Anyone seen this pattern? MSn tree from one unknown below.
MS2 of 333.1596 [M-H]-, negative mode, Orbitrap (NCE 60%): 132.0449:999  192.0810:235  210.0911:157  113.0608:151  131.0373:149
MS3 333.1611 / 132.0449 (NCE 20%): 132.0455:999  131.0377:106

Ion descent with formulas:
C21H21N2O2-, minus C13H15NO gives C8H6NO-
Molecular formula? C21H22N2O2
Structure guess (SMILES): N#CCc1ccc(OCc2cccc(NC(=O)C3CCCC3)c2)cc1
